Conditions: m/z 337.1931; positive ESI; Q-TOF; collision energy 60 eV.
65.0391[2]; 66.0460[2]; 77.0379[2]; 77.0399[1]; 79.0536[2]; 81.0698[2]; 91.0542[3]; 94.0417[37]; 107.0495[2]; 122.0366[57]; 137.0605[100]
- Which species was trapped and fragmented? [M+H]+
- Give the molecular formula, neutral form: C18H25FN2O3
- Give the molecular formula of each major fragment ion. 122.0366 C7H6O2+, 94.0417 C6H6O+
- Please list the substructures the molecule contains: amide; methoxy; secondary amine; benzene ring; pyrrolidine
- Give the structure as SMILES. COc1cc(CNC(=O)C2(F)CCNC2)ccc1OC1CCCC1
